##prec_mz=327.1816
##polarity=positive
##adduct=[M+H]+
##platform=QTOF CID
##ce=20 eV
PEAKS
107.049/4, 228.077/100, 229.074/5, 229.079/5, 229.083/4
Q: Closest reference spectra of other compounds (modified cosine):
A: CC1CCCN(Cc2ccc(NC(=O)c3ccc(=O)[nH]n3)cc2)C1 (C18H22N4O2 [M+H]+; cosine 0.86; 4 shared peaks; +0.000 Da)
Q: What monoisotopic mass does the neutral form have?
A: 326.1743
Q: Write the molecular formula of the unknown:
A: C18H22N4O2
Q: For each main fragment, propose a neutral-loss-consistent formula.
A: 228.077 C12H10N3O2+
Q: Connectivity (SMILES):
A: c1cc(NC(=O)c2ccc(=O)[nH]n2)ccc1CN1CCC(C)CC1
